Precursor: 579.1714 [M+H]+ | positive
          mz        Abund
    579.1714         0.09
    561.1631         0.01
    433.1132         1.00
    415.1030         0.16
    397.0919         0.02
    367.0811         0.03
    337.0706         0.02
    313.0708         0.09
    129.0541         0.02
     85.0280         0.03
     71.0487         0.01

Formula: C27H30O14
Fragments: 433.1132 C21H21O10+; 415.1030 C21H19O9+; 313.0708 C17H13O6+
Smiles: CC1OC(OC2C(c3c(O)cc4oc(-c5ccc(O)cc5)cc(=O)c4c3O)OC(CO)C(O)C2O)C(O)C(O)C1O
Name: isovitexin 2''-O-rhamnoside
Reported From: Tripterospermum japonicum, Tripterospermum chinense and others
Instrument: Orbitrap ID-X
Collision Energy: NCE 15
